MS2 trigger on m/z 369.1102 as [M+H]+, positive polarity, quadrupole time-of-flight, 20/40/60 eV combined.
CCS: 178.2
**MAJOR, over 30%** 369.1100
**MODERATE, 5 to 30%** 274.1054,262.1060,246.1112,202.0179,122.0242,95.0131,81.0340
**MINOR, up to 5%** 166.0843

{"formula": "C14H19F3N2O4S", "smiles": "c1(CNS(C)(=O)=O)ccc(C(=O)N2CCC(CC(F)(F)F)CC2)o1"}
